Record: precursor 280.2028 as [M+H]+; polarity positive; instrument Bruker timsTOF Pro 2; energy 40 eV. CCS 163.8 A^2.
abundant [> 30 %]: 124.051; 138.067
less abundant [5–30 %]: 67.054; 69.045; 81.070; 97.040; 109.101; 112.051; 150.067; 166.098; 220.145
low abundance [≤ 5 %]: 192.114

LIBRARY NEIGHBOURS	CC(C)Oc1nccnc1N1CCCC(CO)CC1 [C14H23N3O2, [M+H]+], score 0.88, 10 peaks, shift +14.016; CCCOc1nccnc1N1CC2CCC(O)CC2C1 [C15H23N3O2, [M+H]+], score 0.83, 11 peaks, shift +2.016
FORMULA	C15H25N3O2
FRAGMENTS	220.145 C12H18N3O+, 138.067 C6H8N3O+, 124.051 C5H6N3O+, 109.101 C8H13+, 97.040 C4H5N2O+
GROUPS	alcohol
SMILES	C1C(O)CCN(c2nccnc2OC(C)C)CC1(C)C
NAME	6,6-dimethyl-1-[3-(propan-2-yloxy)pyrazin-2-yl]azepan-4-ol
